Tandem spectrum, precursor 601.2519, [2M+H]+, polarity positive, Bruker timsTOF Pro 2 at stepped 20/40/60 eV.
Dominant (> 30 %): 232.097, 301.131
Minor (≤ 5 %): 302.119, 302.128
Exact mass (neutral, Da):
300.1222
State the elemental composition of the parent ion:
C30H33N8O6+
For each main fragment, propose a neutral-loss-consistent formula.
301.131 C15H17N4O3+; 232.097 C13H14NO3+
What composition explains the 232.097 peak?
C13H14NO3+
Elemental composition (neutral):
C15H16N4O3
Ring/double-bond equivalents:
10
Contained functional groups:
carboxylic acid, amide, benzene ring, pyrrolidine
Inferred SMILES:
O=C(O)c1cccc(C(=O)N2CCCC2Cn2cncn2)c1
